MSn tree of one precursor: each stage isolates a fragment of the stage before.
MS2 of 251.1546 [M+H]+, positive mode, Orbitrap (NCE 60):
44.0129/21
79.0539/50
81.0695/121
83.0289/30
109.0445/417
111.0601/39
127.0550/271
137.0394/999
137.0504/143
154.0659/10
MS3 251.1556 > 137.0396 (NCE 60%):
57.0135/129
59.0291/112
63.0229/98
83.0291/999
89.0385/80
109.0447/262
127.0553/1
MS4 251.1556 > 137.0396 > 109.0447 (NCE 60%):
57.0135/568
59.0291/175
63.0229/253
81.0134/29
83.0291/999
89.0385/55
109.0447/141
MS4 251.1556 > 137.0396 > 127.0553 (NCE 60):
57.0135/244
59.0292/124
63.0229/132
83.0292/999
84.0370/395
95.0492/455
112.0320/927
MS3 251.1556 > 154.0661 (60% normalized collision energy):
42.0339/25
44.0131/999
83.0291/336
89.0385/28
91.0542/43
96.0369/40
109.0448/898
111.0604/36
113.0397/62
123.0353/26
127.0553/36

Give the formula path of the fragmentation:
C14H20FN2O+ -(C6H14N2)-> C8H6FO+ -(CO)-> C7H6F+
C14H20FN2O+ -(C6H11N)-> C8H9FNO+
{"formula": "C14H19FN2O", "smiles": "C(N)C1CCCC1NC(=O)c1cc(C)cc(F)c1"}
